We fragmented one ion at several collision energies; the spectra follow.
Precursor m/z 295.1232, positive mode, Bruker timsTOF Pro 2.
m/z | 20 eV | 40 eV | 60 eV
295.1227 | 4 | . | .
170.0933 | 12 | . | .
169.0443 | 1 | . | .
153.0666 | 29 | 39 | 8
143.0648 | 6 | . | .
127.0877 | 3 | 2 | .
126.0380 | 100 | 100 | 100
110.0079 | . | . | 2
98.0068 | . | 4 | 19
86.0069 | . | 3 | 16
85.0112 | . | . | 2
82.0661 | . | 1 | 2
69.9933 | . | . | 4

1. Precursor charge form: [M+H]+
2. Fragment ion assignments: 170.0933 C7H12N3O2+, 153.0666 C7H9N2O2+, 126.0380 C6H8NS+, 86.0069 C3H4NS+
3. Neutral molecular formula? C13H18N4O2S
4. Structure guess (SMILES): CC(C)c1cc(NC(=O)NC(C)(C)c2nccs2)no1
5. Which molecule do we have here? 3-[5-(propan-2-yl)-1,2-oxazol-3-yl]-1-[2-(1,3-thiazol-2-yl)propan-2-yl]urea
